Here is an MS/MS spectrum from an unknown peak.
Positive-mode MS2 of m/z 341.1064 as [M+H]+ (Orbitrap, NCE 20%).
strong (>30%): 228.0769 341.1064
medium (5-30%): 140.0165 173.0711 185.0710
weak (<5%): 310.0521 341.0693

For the [M+H]+ case the neutral comes to 341.1064 - 1.0073 = 340.0991 Da.
The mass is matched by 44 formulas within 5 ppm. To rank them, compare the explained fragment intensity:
C17H16N4O2S -0.8 ppm, 100%
C9H18ClFN8OS -1.6 ppm, 100%
C14H17FN4O3S -4.2 ppm, 98%
C14H14F2N4O4 +2.4 ppm, 77%
Candidate C17H16N4O2S preferred (-0.8 ppm, RDBE 12); candidates such as C9H18ClFN8OS achieve the same coverage only with more heteroatom kinds.
Explaining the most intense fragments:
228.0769 C12H10N3O2+, loss of C5H7NS
185.0710 C11H9N2O+, loss of C6H8N2OS
173.0711 C10H9N2O+, loss of C7H8N2OS
140.0165 C6H6NOS+, loss of C11H11N3O
Bond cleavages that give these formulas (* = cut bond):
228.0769 *C(=O)N1CCc2nc3ccccn3c(=O)c2C1
185.0710 *CCc1nc2ccccn2c(=O)c1C*
140.0165 *C(=O)c1sc(C)nc1C
Our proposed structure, c1(C)nc(C)sc1C(=O)N1CCc2nc3ccccn3c(=O)c2C1, matches the formula C17H16N4O2S.
